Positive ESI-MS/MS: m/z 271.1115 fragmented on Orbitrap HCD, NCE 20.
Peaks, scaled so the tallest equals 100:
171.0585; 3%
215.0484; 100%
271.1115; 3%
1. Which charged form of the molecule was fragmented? [M+H]+
2. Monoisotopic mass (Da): 270.1038
3. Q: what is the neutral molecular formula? C12H18N2O3S
4. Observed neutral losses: C4H8 (butene) to 215.0484, C5H8O2 (a Boc group, as isobutene + CO2) to 171.0585
5. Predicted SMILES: CC(C)(C)OC(=O)Nc1ccc(S(C)(=N)=O)cc1
